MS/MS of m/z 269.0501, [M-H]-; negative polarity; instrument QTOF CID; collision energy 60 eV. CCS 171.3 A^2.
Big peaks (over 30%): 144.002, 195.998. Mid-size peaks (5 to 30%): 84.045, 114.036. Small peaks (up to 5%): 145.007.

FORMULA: C12H12ClFN2O2
SMILES: CN1CC(C(=O)Nc2ccc(Cl)c(F)c2)CC1=O
